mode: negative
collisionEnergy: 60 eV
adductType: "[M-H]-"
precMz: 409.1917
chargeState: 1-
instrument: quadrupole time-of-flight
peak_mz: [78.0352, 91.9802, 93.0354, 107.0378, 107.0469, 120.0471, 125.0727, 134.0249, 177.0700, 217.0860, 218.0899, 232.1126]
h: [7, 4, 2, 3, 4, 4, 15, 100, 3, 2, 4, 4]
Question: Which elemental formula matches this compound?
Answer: C19H30N4O4S
Question: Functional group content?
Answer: amide; methoxy; tertiary amine; sulfonamide; benzene ring; piperazine
Question: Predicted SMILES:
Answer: O=S(=O)(N1CCCCCC1)N1CCN(CC(=O)Nc2ccc(OC)cc2)CC1
Question: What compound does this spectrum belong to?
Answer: 2-[4-(azepane-1-sulfonyl)piperazin-1-yl]-N-(4-methoxyphenyl)acetamide
